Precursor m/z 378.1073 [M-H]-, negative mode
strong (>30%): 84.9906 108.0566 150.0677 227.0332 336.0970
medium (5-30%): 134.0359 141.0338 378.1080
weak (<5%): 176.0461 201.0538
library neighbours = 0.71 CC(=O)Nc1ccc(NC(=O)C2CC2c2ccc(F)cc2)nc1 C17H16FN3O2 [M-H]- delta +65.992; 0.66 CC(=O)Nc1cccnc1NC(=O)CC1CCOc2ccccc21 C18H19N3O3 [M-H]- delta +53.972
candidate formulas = C18H16F3N3O3 (+0.5 ppm), C13H19F6N3OS (-1.9 ppm), C15H17N5O7 (+4.7 ppm), C17H22N3O3PS (+6.9 ppm); 126 CHNOPSFCl formulas within 10 ppm
formula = C18H16F3N3O3
precursor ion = C18H15F3N3O3-
fragments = 336.0970 C16H13F3N3O2-, 227.0332 C11H6F3O2-, 84.9906 CF3O-
smiles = CC(=O)Nc1ccc(NC(=O)C2CC2c2ccc(OC(F)(F)F)cc2)nc1
instrument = Bruker timsTOF Pro 2
collision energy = 40 eV
ccs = 196.6
